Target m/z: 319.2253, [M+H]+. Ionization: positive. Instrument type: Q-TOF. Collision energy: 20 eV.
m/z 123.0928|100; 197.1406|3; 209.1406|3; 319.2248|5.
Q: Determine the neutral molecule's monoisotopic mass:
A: 318.2168
Q: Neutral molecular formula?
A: C16H26N6O
Q: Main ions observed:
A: 209.1406 C10H17N4O+; 123.0928 C7H11N2+
Q: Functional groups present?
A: alcohol, tertiary amine, piperidine, pyrazole
Q: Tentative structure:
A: Cc1nn(C)c(C)c1CN1CCCC(O)(Cc2nncn2C)C1
